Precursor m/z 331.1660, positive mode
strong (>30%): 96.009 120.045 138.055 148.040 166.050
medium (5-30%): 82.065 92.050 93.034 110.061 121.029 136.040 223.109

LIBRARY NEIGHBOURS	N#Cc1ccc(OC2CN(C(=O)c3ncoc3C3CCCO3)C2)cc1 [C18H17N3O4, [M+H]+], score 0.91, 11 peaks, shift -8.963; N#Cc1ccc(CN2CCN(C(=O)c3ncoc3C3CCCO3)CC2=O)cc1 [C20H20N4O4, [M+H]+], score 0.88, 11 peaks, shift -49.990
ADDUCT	[M+H]+
FORMULA	C18H22N2O4
FRAGMENTS	166.050 C8H8NO3+; 148.040 C8H6NO2+; 120.045 C7H6NO+
RDBE	9
SMILES	Cc1ccccc1OC(C)CNC(=O)c1ncoc1C1CCCO1
INSTRUMENT	Bruker timsTOF Pro 2
COLLISION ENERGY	40 eV
CCS	177.1
